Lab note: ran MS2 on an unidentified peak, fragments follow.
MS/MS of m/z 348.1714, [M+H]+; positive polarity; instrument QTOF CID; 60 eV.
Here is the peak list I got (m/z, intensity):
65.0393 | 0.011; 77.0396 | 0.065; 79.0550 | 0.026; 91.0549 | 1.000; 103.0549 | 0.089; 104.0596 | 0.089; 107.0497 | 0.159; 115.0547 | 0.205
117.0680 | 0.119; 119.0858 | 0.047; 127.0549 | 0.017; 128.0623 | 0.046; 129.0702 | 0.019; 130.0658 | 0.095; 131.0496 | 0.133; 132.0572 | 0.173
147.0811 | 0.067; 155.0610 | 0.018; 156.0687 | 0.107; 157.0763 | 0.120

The [M+H]+ assignment implies a neutral mass of 348.1714 - 1.0073 = 347.1641 Da.
formula_candidates=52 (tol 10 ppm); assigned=C21H21N3O2; error=+2.2 ppm; rdbe=13
Breaking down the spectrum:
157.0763 C10H9N2+, loss of C11H13NO2
156.0687 C10H8N2+, loss of C11H14NO2
132.0572 C7H6N3+, loss of C14H16O2
131.0496 C9H7O+, loss of C12H15N3O
115.0547 C9H7+, loss of C12H15N3O2
107.0497 C7H7O+, loss of C14H15N3O
91.0549 C7H7+, loss of C14H15N3O2
Structural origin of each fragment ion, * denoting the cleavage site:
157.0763 *Cc1nccn1-c1ccccc1
156.0687 *Cc1nccn1-c1ccccc1
131.0496 *Oc1ccccc1C1(*)CC1
115.0547 *c1ccccc1C1(*)CC1
So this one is 1-(2-methoxyphenyl)-N-[(1-phenyl-1H-imidazol-2-yl)methyl]cyclopropane-1-carboxamide, C21H21N3O2, with SMILES c1ccccc1-n1ccnc1CNC(=O)C1(c2ccccc2OC)CC1.
